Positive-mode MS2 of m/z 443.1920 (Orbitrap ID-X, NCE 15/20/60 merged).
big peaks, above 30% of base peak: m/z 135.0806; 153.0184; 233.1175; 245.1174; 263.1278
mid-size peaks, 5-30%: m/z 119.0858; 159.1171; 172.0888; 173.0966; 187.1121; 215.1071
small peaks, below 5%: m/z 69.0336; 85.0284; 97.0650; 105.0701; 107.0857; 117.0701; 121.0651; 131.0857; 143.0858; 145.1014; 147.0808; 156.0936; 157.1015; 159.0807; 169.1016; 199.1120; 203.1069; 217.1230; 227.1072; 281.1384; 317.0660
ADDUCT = [M+H]+
FORMULA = C21H30O10
SMILES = O=C1C=C(C)C(O)(C=CC(C)=CC(=O)O)C(C)(COC2OC(CO)C(O)C(O)C2O)C1
REPORTED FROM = Persea americana
